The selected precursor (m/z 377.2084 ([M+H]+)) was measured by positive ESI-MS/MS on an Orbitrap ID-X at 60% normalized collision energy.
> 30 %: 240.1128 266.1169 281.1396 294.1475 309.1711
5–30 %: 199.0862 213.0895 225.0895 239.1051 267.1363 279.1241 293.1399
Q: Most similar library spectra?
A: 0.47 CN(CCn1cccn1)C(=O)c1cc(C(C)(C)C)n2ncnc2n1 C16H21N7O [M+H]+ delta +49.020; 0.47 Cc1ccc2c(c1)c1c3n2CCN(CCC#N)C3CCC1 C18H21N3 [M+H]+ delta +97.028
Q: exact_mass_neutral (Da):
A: 376.2012
Q: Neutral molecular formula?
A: C21H24N6O
Q: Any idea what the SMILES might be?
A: O(C)c1ccccc1-c1c(C)nn2c(NCCCn3ccnc3)cc(C)nc12
